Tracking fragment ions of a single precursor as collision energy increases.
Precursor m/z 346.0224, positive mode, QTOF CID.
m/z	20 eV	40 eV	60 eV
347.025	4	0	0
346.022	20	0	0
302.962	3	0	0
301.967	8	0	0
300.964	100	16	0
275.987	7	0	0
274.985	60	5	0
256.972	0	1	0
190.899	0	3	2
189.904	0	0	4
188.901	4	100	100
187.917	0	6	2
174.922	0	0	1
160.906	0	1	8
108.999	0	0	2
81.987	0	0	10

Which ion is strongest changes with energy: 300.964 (C10H10BrN2O2S+) at the low end, 188.901 (C5H2BrOS+) at the high end.
- Determine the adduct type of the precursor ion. [M+H]+
- What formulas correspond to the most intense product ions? 300.964 C10H10BrN2O2S+; 274.985 C9H12BrN2OS+; 188.901 C5H2BrOS+; 81.987 C4H2S+
- Determine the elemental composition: C12H16BrN3O2S
- Write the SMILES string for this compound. c1(Br)cscc1C(=O)NC1CCN(C(=O)NCC)C1
- Exam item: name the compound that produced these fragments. 3-(4-bromothiophene-3-amido)-N-ethylpyrrolidine-1-carboxamide
